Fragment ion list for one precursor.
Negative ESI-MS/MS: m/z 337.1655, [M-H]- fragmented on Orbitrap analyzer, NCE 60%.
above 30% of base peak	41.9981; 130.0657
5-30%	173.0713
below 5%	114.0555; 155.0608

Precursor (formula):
C19H21N4O2-
Fragment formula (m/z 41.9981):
CNO-
Top-ranked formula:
C19H22N4O2
Structure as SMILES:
Cc1ccc2[nH]c(C(=O)NC3CCCc4c3cnn4CCO)cc2c1
